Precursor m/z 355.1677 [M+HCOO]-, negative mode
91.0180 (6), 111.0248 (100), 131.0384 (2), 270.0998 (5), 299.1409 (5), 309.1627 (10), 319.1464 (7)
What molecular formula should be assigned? C16H23FN2O3. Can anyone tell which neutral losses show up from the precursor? CH2O2 (formic acid from the adduct) to 309.1627. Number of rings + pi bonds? 6. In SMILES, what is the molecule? CC(COc1ccc(F)cc1)NC(=O)N1CCC(C)C(O)C1. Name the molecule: N-[1-(4-fluorophenoxy)propan-2-yl]-3-hydroxy-4-methylpiperidine-1-carboxamide. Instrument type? Bruker timsTOF Pro 2. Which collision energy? stepped 20/40/60 eV. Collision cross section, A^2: 184.5.
